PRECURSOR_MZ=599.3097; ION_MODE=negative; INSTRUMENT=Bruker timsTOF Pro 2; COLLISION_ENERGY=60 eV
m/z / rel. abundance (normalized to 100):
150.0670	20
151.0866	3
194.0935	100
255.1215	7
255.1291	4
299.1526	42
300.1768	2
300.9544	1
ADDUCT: [2M-H]-
FORMULA: C16H20N4O2
GROUPS: amide; pyridine; pyrazole
SMILES: CC1Cc2c(C(=O)NCCc3cccnc3)n[nH]c2C(C)O1
NAME: rac-(5R,7S)-5,7-dimethyl-N-[2-(pyridin-3-yl)ethyl]-1H,4H,5H,7H-pyrano[3,4-c]pyrazole-3-carboxamide
